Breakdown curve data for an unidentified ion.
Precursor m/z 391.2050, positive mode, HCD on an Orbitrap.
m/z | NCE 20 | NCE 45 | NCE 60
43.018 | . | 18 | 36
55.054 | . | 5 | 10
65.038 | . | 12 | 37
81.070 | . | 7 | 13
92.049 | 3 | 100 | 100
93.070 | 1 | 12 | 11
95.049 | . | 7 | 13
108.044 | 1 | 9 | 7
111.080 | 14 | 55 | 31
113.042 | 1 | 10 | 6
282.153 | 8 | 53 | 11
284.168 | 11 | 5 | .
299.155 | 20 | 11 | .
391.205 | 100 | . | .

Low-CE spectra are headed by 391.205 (C21H31N2O3S+); high-CE spectra are headed by 92.049 (C6H6N+).
- Adduct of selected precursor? [M+H]+
- Write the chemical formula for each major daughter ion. 282.153 C15H24NO2S+; 111.080 C7H11O+; 95.049 C6H7O+; 93.070 C7H9+; 92.049 C6H6N+; 81.070 C6H9+; 65.038 C5H5+; 55.054 C4H7+
- Composition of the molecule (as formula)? C21H30N2O3S
- Putative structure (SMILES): CC12CC(CN3CCOC4(CCS(=O)(=Nc5ccccc5)CC4)C3)(CO1)C2
